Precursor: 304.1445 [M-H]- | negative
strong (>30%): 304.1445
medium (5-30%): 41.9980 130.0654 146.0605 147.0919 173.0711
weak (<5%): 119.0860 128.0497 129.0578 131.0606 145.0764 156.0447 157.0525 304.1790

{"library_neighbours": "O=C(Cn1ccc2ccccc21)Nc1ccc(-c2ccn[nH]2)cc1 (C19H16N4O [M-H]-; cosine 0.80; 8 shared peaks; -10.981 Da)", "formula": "C19H19N3O", "fragments": "173.0711 C10H9N2O-, 147.0919 C9H11N2-, 146.0605 C9H8NO-, 130.0654 C9H8N-, 41.9980 CNO-", "smiles": "Cc1ccc(C=NNC(=O)Cc2c[nH]c3ccccc23)c(C)c1", "name": "N'-(2,4-dimethylbenzylidene)-2-(1H-indol-3-yl)acetohydrazide", "instrument": "Orbitrap ID-X", "collision_energy": "NCE 20/45/60 merged"}
